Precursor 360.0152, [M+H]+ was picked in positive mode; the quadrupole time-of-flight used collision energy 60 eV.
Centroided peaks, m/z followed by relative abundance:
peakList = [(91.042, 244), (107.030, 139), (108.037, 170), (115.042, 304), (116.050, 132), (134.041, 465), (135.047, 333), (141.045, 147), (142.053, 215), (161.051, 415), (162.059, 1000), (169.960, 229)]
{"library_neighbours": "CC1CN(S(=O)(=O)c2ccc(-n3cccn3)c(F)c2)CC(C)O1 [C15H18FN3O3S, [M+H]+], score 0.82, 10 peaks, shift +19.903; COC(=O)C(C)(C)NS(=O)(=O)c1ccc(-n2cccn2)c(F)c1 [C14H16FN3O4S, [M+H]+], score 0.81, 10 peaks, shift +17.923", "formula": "C16H11BrFN3O", "fragments": "169.960 C6H5BrN+; 162.059 C9H7FN2+; 161.051 C9H6FN2+; 142.053 C9H6N2+; 141.045 C9H5N2+", "smiles": "O=C(Nc1ccccc1Br)c1ccc(-n2cccn2)c(F)c1"}
